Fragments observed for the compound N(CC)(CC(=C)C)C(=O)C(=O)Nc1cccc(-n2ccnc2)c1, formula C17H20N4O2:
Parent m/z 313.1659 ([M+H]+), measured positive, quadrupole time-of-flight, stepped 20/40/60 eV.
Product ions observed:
**HIGH [>30%]** 186.0669
**MID [5-30%]** 117.0574 131.0608 145.0400 313.1662
**LOW [<5%]** 104.0496 116.0499 132.0450
CCS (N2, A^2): 186.9
